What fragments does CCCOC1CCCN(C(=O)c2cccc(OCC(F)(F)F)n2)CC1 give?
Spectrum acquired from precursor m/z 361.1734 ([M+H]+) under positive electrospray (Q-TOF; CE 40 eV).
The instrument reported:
mass=81.071 | height=3
mass=93.022 | height=5
mass=176.033 | height=100
mass=194.043 | height=7
mass=204.027 | height=29
mass=233.054 | height=4
mass=247.070 | height=2
mass=272.090 | height=3
mass=301.118 | height=6
